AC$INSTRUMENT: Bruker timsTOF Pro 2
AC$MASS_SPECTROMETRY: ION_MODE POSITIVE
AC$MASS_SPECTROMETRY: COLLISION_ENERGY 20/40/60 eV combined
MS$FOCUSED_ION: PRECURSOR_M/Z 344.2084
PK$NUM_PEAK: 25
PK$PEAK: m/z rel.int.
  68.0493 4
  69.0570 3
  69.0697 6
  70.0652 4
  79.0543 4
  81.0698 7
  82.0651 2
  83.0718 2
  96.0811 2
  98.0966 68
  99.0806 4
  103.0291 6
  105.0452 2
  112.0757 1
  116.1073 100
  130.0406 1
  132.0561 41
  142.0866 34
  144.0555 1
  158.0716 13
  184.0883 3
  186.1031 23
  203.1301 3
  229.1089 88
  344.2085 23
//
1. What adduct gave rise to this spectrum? [M+H]+
2. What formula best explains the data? C18H25N5O2
3. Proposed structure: C1CN(C(=O)NC2CCN(c3ccc(C#N)cn3)CC2)CC1C(C)O
